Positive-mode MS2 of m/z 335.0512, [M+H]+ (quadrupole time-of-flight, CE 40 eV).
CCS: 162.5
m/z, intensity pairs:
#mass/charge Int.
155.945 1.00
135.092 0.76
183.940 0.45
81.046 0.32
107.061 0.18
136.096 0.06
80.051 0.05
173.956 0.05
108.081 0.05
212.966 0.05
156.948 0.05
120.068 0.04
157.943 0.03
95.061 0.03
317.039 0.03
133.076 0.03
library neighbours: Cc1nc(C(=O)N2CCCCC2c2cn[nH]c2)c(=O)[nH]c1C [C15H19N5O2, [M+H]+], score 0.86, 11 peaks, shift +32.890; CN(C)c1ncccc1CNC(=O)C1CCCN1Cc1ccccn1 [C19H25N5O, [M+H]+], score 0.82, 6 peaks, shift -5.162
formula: C14H15BrN4O
fragments: 183.940 C6H3BrNO+, 155.945 C5H3BrN+, 135.092 C8H11N2+
smiles: O=C(c1ncccc1Br)N1CCCCC1c1cc[nH]n1
